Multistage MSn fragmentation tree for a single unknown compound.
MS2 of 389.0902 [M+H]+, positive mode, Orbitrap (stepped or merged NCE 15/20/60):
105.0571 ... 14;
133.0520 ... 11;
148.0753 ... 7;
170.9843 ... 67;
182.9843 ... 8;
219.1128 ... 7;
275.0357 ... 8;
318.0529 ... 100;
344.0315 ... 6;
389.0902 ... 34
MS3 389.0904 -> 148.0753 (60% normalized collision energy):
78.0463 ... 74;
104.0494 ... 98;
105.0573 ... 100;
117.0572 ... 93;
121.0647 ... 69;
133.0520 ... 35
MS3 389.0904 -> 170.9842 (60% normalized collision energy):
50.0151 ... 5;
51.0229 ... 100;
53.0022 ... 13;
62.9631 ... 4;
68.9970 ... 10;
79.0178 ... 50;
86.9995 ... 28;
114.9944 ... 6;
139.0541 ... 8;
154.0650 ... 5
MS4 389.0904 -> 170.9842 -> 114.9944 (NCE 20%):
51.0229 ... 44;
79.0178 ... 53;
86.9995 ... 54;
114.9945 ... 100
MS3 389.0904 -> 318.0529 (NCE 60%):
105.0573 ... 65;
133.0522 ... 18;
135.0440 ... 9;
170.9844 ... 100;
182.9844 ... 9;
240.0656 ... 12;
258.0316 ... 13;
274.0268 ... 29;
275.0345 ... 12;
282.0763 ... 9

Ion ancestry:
C19H18ClN2O5+ -(C10H8ClNO4)-> C9H10NO+
C19H18ClN2O5+ -(C3H5NO)-> C16H13ClNO4+
Which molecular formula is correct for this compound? C19H17ClN2O5. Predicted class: Benzenediols. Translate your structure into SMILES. CCNC(=O)c1noc(-c2cc(Cl)c(O)cc2O)c1-c1ccc(OC)cc1.
